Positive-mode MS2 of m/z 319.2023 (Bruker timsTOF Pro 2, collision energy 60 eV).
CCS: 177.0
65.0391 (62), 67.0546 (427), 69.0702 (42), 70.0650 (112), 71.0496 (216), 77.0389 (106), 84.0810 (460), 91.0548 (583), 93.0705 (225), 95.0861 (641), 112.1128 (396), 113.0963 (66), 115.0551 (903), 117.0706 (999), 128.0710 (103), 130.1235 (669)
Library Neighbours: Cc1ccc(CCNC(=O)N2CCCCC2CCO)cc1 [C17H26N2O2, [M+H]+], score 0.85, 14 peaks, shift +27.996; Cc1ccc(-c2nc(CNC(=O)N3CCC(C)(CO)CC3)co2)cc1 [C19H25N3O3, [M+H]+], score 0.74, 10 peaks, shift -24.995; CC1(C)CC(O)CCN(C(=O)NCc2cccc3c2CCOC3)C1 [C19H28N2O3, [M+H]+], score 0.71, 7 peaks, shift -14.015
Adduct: [M+H]+
Candidate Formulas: C11H26N8OS (0.0 ppm), C18H26N2O3 (+2.1 ppm), C8H24F2N8O3 (+3.4 ppm), C12H27N6O2P (+5.4 ppm), C13H24F2N6O (-9.2 ppm); 17 CHNOPSFCl formulas within 10 ppm
Formula: C18H26N2O3
Fragments: 130.1235 C7H16NO+, 117.0706 C9H9+, 115.0551 C9H7+
Smiles: O=C(NCc1cccc2c1CCOC2)N1CCCCC1CCO
